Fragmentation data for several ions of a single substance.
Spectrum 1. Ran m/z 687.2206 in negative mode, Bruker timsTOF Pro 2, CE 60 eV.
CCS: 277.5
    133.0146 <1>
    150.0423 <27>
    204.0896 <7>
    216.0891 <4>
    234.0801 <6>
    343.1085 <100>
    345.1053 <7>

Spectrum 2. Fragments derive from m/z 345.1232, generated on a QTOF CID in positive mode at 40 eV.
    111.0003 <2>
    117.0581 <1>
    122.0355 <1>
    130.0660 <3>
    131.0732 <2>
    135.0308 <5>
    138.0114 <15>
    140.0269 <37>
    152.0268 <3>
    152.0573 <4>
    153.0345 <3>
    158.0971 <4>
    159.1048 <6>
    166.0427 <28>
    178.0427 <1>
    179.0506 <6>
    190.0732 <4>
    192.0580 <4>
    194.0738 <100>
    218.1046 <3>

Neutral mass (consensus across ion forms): 344.1139 from 687.2206 as [2M-H]-, 344.1159 from 345.1232 as [M+H]+
1. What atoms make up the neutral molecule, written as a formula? C16H17ClN6O
2. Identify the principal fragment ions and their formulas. from the [2M-H]- precursor, 343.1085 C16H16ClN6O-, 216.0891 C10H10N5O-, 204.0896 C9H10N5O-, 150.0423 C5H4N5O-
3. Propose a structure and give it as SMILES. O=c1nc(NC2CCN(c3ccc(Cl)cc3)CC2)[nH]c2[nH]ncc12
